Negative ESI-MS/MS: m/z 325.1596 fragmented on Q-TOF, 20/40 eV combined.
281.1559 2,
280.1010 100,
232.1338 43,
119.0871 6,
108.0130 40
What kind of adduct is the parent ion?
[M-H]-
neutral_monoisotopic_mass:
326.1664
Neutral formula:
C16H26N2O3S
What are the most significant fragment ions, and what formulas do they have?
280.1010 C14H18NO3S-; 119.0871 C9H11-; 108.0130 C2H6NO2S-
In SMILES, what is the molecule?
Cc1cc(C)cc(CC(C)NC(=O)CCS(=O)(=O)N(C)C)c1
Identified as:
N-[1-(3,5-dimethylphenyl)propan-2-yl]-3-(dimethylsulfamoyl)propanamide
